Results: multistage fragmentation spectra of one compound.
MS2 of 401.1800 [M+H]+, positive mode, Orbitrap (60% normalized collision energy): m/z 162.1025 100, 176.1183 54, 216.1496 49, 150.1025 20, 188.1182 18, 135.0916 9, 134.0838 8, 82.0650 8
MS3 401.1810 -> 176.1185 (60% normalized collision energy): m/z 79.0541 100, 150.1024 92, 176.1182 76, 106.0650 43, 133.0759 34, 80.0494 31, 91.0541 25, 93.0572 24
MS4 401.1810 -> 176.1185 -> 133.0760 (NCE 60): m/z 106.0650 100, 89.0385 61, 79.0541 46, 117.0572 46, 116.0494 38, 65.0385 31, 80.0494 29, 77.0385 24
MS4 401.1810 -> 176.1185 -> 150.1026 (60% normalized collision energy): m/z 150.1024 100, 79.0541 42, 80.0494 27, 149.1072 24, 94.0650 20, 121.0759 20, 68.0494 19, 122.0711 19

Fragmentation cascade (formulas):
C21H26FN4OS+ -(C11H12FNOS)-> C10H14N3+ -(C2H5N)-> C8H9N2+
C21H26FN4OS+ -(C11H12FNOS)-> C10H14N3+ -(C2H2)-> C8H12N3+
formula	C21H25FN4OS
smiles	O=C(CSc1ccc(F)cc1)NC1CCN(c2cc3c(nn2)CCCC3)CC1
